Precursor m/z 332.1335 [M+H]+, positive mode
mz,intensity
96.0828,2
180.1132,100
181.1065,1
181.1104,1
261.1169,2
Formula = C13H16F3N5O2
Fragments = 180.1132 C9H14N3O+
Smiles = Cc1nc(CN2CCCCC2c2nnc(CC(F)(F)F)o2)no1
Instrument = Bruker timsTOF Pro 2
Collision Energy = 20 eV
Ccs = 171.3
